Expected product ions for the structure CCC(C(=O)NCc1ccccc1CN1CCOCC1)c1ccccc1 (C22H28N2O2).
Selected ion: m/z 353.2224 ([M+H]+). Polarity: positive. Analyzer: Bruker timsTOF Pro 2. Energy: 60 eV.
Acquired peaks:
{"peak_list": [[77.039, 3, "C6H5+"], [91.055, 100, "C7H7+"], [93.070, 11, "C7H9+"], [105.070, 10, "C8H9+"], [118.065, 3, "C8H8N+"], [119.086, 2, "C9H11+"], [120.081, 24, "C8H10N+"]]}
